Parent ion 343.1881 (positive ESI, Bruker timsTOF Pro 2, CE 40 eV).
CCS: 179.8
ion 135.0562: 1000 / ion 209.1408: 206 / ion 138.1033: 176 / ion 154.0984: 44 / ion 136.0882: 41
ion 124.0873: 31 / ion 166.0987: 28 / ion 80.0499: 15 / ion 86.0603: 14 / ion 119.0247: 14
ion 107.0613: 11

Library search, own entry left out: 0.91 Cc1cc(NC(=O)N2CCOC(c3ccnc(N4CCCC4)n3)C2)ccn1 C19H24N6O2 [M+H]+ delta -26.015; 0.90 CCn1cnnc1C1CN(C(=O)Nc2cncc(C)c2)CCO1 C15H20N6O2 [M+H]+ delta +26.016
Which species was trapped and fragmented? [M+H]+
Which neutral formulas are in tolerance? C17H22N6O2 (+1.2 ppm), C16H26F4O3 (-2.9 ppm), C10H27N6O5P (+8.1 ppm), C14H26N6O2S (-8.7 ppm), C15H32Cl2N2O2 (-9.5 ppm); 44 CHNOPSFCl formulas within 10 ppm
What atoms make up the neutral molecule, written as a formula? C17H22N6O2
Fragment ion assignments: 209.1408 C10H17N4O+; 154.0984 C7H12N3O+; 138.1033 C7H12N3+; 136.0882 C7H10N3+; 135.0562 C7H7N2O+
What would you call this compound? 2-[2-(dimethylamino)pyrimidin-4-yl]-N-(6-methylpyridin-3-yl)morpholine-4-carboxamide
In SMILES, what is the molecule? Cc1ccc(NC(=O)N2CCOC(c3ccnc(N(C)C)n3)C2)cn1
